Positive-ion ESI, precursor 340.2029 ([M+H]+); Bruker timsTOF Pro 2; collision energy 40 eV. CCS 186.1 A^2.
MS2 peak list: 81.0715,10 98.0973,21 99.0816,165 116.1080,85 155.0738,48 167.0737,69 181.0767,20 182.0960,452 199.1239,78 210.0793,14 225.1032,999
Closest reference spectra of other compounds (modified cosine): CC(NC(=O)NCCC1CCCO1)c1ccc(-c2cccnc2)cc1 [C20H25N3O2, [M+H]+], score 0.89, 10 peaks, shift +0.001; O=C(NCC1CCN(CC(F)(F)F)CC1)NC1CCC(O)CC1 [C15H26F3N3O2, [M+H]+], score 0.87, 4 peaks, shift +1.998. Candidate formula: C20H25N3O2. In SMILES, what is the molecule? CC(NC(=O)NC(C)C1CCCO1)c1ccc(-c2cccnc2)cc1. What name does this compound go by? 3-[1-(oxolan-2-yl)ethyl]-1-{1-[4-(pyridin-3-yl)phenyl]ethyl}urea.
